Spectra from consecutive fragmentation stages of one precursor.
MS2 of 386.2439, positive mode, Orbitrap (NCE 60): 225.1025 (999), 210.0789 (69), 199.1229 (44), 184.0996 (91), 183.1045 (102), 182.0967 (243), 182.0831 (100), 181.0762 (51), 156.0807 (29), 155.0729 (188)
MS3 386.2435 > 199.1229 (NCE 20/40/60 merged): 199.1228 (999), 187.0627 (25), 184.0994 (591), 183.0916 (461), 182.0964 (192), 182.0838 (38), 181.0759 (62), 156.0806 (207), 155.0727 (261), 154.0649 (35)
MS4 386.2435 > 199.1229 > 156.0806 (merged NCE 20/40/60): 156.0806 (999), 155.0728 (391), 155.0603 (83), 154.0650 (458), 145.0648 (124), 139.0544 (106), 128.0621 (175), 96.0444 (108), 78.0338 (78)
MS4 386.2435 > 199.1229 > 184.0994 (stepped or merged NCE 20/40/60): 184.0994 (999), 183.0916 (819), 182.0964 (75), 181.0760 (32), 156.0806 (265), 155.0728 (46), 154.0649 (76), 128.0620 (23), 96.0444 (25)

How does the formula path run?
C22H32N3O3+ -(C9H17NO3)-> C13H15N2+ -(C2H5N)-> C11H10N+
C22H32N3O3+ -(C9H17NO3)-> C13H15N2+ -(CH3)-> C12H12N2+
Question: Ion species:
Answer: [M+H]+
Question: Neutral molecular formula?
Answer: C22H31N3O3
Question: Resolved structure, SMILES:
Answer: CC(NC(=O)NC(CO)CC(O)C(C)(C)C)c1ccc(-c2ccncc2)cc1
